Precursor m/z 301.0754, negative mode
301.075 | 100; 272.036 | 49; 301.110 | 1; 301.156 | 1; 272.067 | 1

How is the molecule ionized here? [M-H]-. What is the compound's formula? C14H14N4O2S. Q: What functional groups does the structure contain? amide, benzene ring, pyrazole, thiazole. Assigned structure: CCOc1ccc2nc(NC(=O)c3ccnn3C)sc2c1. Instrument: Orbitrap ID-X. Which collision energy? 20% (normalized).
